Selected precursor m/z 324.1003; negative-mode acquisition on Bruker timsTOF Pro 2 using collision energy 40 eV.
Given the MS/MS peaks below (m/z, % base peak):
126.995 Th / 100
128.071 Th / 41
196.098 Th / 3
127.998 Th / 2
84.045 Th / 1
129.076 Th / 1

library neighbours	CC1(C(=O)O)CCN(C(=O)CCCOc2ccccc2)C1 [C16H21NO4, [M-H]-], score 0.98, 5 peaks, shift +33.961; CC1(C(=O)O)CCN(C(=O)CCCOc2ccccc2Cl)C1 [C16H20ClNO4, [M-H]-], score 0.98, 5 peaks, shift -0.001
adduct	[M-H]-
formula	C16H20ClNO4
precursor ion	C16H19ClNO4-
smiles	O=C(O)C1CCCN(C(=O)CCCOc2ccccc2Cl)C1
name	1-[4-(2-chlorophenoxy)butanoyl]piperidine-3-carboxylic acid
